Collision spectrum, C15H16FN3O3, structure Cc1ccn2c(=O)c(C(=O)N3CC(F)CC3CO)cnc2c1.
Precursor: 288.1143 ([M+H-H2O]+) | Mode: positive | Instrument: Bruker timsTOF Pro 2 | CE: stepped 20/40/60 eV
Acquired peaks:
[92.0510]=19|[93.0539]=12|[102.0727]=10|[119.0624]=7|[170.0623]=22|[187.0515]=25|[268.1033]=11|[288.1152]=100
